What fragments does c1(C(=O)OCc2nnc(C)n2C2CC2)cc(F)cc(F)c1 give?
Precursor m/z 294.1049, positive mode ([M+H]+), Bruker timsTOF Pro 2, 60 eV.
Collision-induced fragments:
Intense, 30-100%: 113.0203 [C6H3F2+] | Moderate, 5-30%: 78.0342,136.0879,141.0188 | Faint, 0-5%: 68.0503
CCS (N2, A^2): 166.3
